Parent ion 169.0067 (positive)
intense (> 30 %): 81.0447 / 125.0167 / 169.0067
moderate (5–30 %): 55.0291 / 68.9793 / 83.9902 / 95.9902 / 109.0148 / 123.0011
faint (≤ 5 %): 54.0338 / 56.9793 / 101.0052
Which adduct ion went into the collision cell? [M+H]+. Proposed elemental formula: C6H4N2O2S. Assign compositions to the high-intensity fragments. 125.0167 C5H5N2S+; 123.0011 C5H3N2S+. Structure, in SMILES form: O=C(O)c1csc2nccn12. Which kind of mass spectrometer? Orbitrap ID-X, MSn scans merged into one pseudo-MS2. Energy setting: stepped or merged NCE 20/40/45/60.
